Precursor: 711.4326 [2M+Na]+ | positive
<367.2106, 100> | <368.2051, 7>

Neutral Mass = 344.2212
Formula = C19H28N4O2
Fragments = 367.2106 C19H28N4NaO2+
Instrument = Bruker timsTOF Pro 2
Collision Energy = 20/40/60 eV combined
Ccs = 268.1
